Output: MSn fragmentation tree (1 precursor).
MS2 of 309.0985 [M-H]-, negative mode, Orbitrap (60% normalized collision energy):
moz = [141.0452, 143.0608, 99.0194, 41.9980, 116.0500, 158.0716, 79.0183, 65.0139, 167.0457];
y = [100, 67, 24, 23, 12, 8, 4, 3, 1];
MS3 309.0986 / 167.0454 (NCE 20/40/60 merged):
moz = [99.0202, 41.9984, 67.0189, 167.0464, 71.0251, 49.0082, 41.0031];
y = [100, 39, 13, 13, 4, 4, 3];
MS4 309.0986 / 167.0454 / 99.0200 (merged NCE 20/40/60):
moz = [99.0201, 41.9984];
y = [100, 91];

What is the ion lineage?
C16H13N4O3-, minus C9H6N2 gives C7H7N2O3-, minus C4H4O gives C3H3N2O2-
What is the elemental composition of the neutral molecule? C16H14N4O3. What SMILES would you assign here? [nH]1cc(C=NNC(=O)CNC(=O)c2ccco2)c2ccccc12.
